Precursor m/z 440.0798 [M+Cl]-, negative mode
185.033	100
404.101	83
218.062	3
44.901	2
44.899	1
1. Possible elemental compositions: C13H15F4N9S (-0.8 ppm), C20H15F4N3O2 (+0.9 ppm), C11H25Cl2N7O3S (-3.1 ppm), C10H21F5N3O6P (+3.9 ppm), C21H11N9O (+4.3 ppm); 86 CHNOPSFCl formulas within 5 ppm
2. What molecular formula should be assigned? C20H15F4N3O2
3. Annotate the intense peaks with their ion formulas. 185.033 C8H4F3N2-
4. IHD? 13
5. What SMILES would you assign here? CC(O)(Cn1ccc2cc(F)ccc21)C(=O)Nc1ccc(C#N)c(C(F)(F)F)c1
6. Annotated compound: (R)-UT-155
7. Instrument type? Orbitrap ID-X, MSn scans merged into one pseudo-MS2
8. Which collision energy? NCE 15/20/40/60 merged
